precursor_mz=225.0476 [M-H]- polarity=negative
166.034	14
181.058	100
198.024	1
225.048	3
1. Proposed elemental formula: C10H8F2N2O2
2. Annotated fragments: 181.058 C9H7F2N2-; 166.034 C8H4F2N2-
3. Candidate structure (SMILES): Cc1nc2cc(F)c(F)cc2n1CC(=O)O
4. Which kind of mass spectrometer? Orbitrap ID-X
5. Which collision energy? NCE 20%
